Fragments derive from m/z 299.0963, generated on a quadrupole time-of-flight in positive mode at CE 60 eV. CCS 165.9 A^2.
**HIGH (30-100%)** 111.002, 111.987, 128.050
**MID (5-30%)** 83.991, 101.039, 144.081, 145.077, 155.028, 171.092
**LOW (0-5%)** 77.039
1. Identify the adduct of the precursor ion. [M+H]+
2. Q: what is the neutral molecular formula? C15H14N4OS
3. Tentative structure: O=C(NCCNc1ccc2ccccc2n1)c1cscn1
4. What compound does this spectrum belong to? N-{2-[(quinolin-2-yl)amino]ethyl}-1,3-thiazole-4-carboxamide
